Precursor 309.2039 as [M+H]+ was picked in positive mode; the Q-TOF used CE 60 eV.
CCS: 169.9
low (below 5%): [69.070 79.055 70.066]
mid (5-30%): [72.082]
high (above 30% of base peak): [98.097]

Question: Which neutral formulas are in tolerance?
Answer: C14H24N6O2 (+1.8 ppm), C12H29N4O3P (-3.6 ppm), C13H29ClN4O2 (-4.2 ppm), C12H23F3N6 (+9.7 ppm), C9H22F2N10 (-10.0 ppm); 18 CHNOPSFCl formulas within 10 ppm
Question: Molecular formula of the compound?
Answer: C14H24N6O2
Question: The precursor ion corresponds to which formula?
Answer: C14H25N6O2+
Question: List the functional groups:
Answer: amide; urea; piperidine
Question: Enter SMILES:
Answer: CCCC(NC(N)=O)C(=O)N1CCC(Cn2cncn2)CC1
